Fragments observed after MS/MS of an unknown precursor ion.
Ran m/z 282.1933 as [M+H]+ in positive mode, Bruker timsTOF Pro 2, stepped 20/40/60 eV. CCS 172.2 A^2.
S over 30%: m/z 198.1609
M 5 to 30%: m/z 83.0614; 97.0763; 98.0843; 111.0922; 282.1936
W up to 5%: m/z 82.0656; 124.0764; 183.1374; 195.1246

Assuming [M+H]+, subtracting the adduct gives 282.1933 - 1.0073 = 281.1860 Da for the neutral.
A 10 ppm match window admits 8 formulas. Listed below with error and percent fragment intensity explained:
C10H24FN5O3 -1.0 ppm, 19%
C13H23N5O2 +3.0 ppm, 100%
C8H24ClN9 +6.1 ppm, 18%
C8H21F2N9 -9.9 ppm, 96%
C8H21F2N9 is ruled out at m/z 124.0764, a fragment that C13H23N5O2 explains as C7H10NO+.
We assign C13H23N5O2, which fits the MS/MS peaks best (+3.0 ppm; RDBE = 5).
Reading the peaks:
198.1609 C10H20N3O+, loss of C3H4N2O
111.0922 C6H11N2+, loss of C7H13N3O2
98.0843 C5H10N2+, loss of C8H14N3O2
97.0763 C5H9N2+, loss of C8H15N3O2
83.0614 C4H7N2+, loss of C9H17N3O2
Note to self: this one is C1CN(CC(=O)NCCC)CCN1Cc1nnc(C)o1, C13H23N5O2.
